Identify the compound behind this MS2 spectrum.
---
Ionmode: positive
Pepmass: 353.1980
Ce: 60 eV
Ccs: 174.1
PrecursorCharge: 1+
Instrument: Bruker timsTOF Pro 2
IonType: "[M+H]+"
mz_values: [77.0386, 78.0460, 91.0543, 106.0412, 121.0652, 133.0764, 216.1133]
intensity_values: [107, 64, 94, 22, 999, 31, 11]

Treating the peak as [M+H]+ leaves a neutral of 353.1980 - 1.0073 = 352.1907 Da.
formula_candidates=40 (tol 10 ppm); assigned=C20H24N4O2; error=+2.3 ppm; rdbe=11
Major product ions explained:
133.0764 C8H9N2+, loss of C12H16N2O2
121.0652 C8H9O+, loss of C12H16N4O; methoxybenzyl
91.0543 C7H7+, loss of C13H18N4O2; benzyl/tropylium
78.0460 C6H6+, loss of C14H19N4O2
77.0386 C6H5+, loss of C14H20N4O2; phenyl
Formula C20H24N4O2 - structure O(C)c1ccc(CNC(=O)NCCCn2c(C)nc3ccccc32)cc1.
